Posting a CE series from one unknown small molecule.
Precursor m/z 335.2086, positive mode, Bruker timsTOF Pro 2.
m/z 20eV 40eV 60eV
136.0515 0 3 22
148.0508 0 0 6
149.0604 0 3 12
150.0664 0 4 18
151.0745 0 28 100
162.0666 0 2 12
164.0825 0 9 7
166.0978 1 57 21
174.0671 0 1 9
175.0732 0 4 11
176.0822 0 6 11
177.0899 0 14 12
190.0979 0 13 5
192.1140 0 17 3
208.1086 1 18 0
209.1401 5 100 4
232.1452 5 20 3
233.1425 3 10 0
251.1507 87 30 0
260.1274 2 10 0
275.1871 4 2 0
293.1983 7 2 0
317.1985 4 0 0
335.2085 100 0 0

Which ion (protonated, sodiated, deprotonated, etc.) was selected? [M+H]+. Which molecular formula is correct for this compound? C17H26N4O3. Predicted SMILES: COc1ccc(NC(=O)CC(C)C)c(N2CCN(C(C)=O)CC2)n1.
